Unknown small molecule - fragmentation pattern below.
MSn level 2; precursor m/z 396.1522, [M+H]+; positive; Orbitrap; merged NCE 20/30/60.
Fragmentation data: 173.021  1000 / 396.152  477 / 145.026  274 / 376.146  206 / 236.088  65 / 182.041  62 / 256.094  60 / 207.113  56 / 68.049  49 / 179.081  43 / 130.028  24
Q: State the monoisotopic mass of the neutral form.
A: 395.1457
Q: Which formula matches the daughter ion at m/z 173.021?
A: C8H4F3O+
Q: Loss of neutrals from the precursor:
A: FH (hydrogen fluoride) to 376.146
Q: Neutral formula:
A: C19H20F3N3O3
Q: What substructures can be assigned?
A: amide; imide; urea; benzene ring; piperidine; trifluoromethyl
Q: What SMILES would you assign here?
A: O=C(c1ccccc1C(F)(F)F)N1CCC(N2CC(=O)N(C3CC3)C2=O)CC1
